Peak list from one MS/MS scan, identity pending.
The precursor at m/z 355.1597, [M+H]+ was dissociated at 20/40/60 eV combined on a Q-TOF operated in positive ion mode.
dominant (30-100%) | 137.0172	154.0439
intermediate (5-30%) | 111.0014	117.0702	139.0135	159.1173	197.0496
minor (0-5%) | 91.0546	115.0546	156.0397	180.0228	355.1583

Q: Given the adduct [M+H]+, what is the neutral mass? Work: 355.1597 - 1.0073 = 354.1524 Da.
Formula: C19H22N4OS, +2.8 ppm, RDBE 11 (one of 67 candidates at 10 ppm).
My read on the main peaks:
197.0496 C7H9N4OS+, loss of C12H14
159.1173 C12H15+, loss of C7H8N4OS
154.0439 C6H8N3S+, loss of C13H15NO
137.0172 C6H5N2S+, loss of C13H18N2O
117.0702 C9H9+, loss of C10H14N4OS
115.0546 C9H7+, loss of C10H16N4OS
Give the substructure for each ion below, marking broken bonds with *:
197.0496 *NC(=O)NCc1cn2ccsc2n1
159.1173 *C1CCC(C)(C)c2ccccc21
154.0439 *NCc1cn2ccsc2n1
137.0172 *Cc1cn2ccsc2n1
Best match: CC1(C)CCC(NC(=O)NCc2cn3ccsc3n2)c2ccccc21 [C19H22N4OS]
